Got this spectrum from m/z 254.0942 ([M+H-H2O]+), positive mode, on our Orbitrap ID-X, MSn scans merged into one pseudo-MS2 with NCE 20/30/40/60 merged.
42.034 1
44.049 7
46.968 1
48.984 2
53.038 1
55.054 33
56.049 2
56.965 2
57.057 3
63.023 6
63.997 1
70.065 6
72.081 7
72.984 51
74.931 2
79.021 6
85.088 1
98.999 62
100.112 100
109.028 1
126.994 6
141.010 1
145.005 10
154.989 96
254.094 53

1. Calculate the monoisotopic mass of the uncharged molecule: 271.0975
2. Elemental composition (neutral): C13H18ClNO3
3. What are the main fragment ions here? 154.989 C7H4ClO2+; 100.112 C6H14N+; 98.999 C5H4Cl+
4. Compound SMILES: CCN(CC(C)(C)O)C(=O)c1cc(Cl)ccc1O
